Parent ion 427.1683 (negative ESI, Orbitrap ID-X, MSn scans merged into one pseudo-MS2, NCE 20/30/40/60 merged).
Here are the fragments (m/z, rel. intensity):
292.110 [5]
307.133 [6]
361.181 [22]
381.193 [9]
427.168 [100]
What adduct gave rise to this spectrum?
[M+Cl]-
Neutral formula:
C22H29FO5
Name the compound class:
Lipids and lipid-like molecules > Steroids and steroid derivatives > Hydroxysteroids
Canonical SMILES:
CC1CC2C3CCC4=CC(=O)C=CC4(C)C3(F)C(O)CC2(C)C1(O)C(=O)CO
